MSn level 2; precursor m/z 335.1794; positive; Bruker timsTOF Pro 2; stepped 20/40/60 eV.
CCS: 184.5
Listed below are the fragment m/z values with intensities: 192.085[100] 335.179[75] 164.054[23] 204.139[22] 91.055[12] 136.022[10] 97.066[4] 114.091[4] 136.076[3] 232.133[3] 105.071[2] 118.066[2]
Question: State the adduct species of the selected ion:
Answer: [M+H]+
Question: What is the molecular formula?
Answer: C18H26N2O2S
Question: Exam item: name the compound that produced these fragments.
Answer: N-[(oxan-2-yl)methyl]-2-phenyl-2-(thiomorpholin-4-yl)acetamide
Question: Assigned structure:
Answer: O=C(NCC1CCCCO1)C(c1ccccc1)N1CCSCC1
